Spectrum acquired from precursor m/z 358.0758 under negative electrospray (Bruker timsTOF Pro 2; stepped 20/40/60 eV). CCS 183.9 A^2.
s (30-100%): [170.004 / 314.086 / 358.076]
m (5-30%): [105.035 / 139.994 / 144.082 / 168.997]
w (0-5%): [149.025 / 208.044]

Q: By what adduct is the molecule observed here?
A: [M-H]-
Q: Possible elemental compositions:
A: C18H17NO5S (+0.9 ppm), C13H20F3NO3S2 (-1.7 ppm), C11H17F4N5S2 (-8.6 ppm); 107 CHNOPSFCl formulas within 10 ppm
Q: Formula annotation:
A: C18H17NO5S
Q: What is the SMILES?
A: COc1cc(C(=O)O)ccc1S(=O)(=O)N1CC2(CC2)c2ccccc21
